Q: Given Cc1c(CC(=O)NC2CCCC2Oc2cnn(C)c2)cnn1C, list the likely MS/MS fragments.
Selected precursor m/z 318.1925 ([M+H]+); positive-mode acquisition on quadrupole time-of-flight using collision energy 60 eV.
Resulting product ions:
67.0548 [2.6] C5H7+
68.0501 [3.2] C4H6N+
82.0657 [15.8] C5H8N+
84.0813 [16.2] C5H10N+
95.0608 [3.3] C5H7N2+
99.0556 [7.5] C4H7N2O+
109.0763 [100.0] C6H9N2+
137.0715 [3.7] C7H9N2O+
Ion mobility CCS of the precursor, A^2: 172.4
